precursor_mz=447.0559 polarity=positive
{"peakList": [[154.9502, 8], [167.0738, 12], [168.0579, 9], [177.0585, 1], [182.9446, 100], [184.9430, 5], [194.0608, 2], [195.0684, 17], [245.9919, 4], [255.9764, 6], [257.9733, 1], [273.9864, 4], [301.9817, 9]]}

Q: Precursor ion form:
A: [M+H]+
Q: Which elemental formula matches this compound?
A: C20H19BrN2O5
Q: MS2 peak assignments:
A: 301.9817 C14H9BrNO2+, 273.9864 C13H9BrNO+, 255.9764 C13H7BrN+, 245.9919 C12H9BrN+, 195.0684 C13H9NO+, 182.9446 C7H4BrO+, 167.0738 C12H9N+, 154.9502 C6H4Br+
Q: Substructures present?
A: carboxylic acid; amide; benzene ring; morpholine; aryl bromide
Q: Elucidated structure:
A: O=C(O)CC1CN(C(=O)c2cccc(NC(=O)c3cccc(Br)c3)c2)CCO1
Q: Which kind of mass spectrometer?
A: Bruker timsTOF Pro 2
Q: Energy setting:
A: 60 eV
Q: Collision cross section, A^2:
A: 200.2
